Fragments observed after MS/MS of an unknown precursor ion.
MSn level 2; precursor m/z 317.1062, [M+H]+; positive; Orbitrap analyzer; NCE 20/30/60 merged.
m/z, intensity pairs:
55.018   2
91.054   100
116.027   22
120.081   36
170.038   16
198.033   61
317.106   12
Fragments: 198.033 C7H8N3O2S+, 170.038 C6H8N3OS+, 120.081 C8H10N+, 116.027 C3H6N3S+, 91.054 C7H7+
Formula: C15H16N4O2S
Groups: amide, lactam, benzene ring
Smiles: Cc1nnc(NC(=O)C2CC(=O)N(Cc3ccccc3)C2)s1
